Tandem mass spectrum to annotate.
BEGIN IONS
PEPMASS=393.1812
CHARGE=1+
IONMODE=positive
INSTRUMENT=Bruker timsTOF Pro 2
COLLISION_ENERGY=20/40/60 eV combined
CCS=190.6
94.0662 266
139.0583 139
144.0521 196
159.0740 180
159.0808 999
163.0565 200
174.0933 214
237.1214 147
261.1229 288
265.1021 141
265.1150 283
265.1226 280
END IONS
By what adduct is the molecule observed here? [M+H]+. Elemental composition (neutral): C23H24N2O4. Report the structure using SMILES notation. Cc1c(C(C)NC(=O)COc2cccc(N3CCCC3=O)c2)oc2ccccc12.
